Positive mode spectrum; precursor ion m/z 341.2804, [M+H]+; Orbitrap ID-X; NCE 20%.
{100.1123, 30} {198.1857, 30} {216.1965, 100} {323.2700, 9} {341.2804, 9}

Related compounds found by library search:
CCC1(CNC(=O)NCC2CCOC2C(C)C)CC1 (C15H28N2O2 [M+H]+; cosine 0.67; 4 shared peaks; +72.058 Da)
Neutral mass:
340.2726
Composition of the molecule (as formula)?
C19H36N2O3
Write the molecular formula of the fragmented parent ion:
C19H37N2O3+
Which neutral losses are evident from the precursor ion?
H2O (water) to 323.2700
Rings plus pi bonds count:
3
Compound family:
Fatty acids and conjugates
Best-matching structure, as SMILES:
OC(=O)CCCCCCCCCCCNC(=O)NC1CCCCC1
Proposed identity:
CUDA
